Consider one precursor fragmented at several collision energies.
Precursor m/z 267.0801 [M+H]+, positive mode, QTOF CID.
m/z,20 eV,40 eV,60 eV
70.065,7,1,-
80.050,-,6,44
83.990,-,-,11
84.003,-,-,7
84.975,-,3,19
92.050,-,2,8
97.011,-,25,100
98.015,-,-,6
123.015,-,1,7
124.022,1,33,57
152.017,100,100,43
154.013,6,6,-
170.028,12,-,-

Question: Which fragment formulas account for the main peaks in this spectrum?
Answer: 152.017 C7H6NOS+, 124.022 C6H6NS+, 83.990 C3H2NS+, 80.050 C5H6N+
Question: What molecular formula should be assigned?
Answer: C12H14N2O3S
Question: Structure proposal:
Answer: O=C(O)CN(C(=O)c1csc(C2CC2)n1)C1CC1
